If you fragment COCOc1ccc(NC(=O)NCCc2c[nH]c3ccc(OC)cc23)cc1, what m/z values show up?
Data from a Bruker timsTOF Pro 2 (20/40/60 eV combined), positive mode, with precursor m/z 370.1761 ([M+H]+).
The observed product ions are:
strong (>30%): 154.0866 [C8H12NO2+] 159.0685 [C10H9NO+] 174.0918 [C11H12NO+]
medium (5-30%): 110.0604 [C6H8NO+] 130.0656 [C9H8N+] 131.0733 [C9H9N+] 143.0735 [C10H9N+] 217.0974 [C12H13N2O2+]
weak (<5%): 115.0546 [C9H7+] 122.0605 [C7H8NO+] 142.0659 [C10H8N+] 162.0920 [C10H12NO+]
